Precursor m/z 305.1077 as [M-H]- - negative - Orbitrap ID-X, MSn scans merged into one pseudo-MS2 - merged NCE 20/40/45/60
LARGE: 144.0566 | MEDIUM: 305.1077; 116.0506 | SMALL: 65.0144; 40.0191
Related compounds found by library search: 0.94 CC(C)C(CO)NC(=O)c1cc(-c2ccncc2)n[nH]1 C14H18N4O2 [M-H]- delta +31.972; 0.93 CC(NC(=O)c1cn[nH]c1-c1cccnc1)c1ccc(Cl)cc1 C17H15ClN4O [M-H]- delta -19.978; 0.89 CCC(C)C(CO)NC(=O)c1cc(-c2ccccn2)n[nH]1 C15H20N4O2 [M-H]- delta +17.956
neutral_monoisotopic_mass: 306.1150
Which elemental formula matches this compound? C14H18N4O2S
Composition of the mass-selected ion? C14H17N4O2S-
Common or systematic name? N-)1-hydroxy-4-(methylsulfanyl)butan-2-yl(-3-(pyridin-2-yl)-1H-pyrazole-5-carboxamide
SMILES: CSCCC(CO)NC(=O)c1cc(-c2ccccn2)n[nH]1
